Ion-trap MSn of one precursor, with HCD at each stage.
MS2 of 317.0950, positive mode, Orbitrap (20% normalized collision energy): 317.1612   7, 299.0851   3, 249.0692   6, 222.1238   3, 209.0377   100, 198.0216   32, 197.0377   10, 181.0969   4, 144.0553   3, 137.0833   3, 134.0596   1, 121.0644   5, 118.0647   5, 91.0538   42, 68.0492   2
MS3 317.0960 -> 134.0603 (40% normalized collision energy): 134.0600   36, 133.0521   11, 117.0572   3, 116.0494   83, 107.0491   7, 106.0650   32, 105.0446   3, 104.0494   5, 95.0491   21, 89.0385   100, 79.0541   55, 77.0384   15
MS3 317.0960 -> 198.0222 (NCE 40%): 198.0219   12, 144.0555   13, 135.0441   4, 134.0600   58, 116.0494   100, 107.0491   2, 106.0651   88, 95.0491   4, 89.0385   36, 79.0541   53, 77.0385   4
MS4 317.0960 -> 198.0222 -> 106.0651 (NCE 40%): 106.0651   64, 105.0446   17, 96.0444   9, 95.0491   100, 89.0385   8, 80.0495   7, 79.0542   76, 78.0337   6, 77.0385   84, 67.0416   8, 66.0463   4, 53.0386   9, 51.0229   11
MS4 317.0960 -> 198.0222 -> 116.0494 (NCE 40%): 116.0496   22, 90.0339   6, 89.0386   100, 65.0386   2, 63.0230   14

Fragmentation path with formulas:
C16H17N2O3S+ -(C8H9NO2S)-> C8H8NO+
C16H17N2O3S+ -(C8H9N)-> C8H8NO3S+ -(CO3S)-> C7H8N+
C16H17N2O3S+ -(C8H9N)-> C8H8NO3S+ -(H2O3S)-> C8H6N+
Adduct: [M+H]+
Formula: C16H16N2O3S
Smiles: Cc1cccc(S(=O)(=O)N2CC3C4C=CC(O4)C3C2)c1C#N
